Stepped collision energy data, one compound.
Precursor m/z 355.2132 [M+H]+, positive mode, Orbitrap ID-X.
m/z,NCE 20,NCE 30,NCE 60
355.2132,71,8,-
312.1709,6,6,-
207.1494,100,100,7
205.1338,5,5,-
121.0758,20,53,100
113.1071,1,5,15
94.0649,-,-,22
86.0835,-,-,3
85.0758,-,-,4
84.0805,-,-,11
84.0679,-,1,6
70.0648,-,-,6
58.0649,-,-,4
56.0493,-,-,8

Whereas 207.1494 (C12H19N2O+) is the most intense fragment under gentle conditions, 121.0758 (C7H9N2+) prevails under harsh ones.
fragments: 207.1494 C12H19N2O+, 121.0758 C7H9N2+, 113.1071 C6H13N2+, 94.0649 C6H8N+, 84.0805 C5H10N+
formula: C20H26N4O2
smiles: O=C(C1CCc2[nH]ncc2C1)N1CCN(CCOc2ccccc2)CC1
